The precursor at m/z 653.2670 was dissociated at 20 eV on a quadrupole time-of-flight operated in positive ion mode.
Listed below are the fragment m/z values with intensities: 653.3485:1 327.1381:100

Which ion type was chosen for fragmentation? [2M+H]+
Exact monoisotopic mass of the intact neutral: 326.1300
Give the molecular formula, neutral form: C15H22N2O4S
Formula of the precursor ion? C30H45N4O8S2+
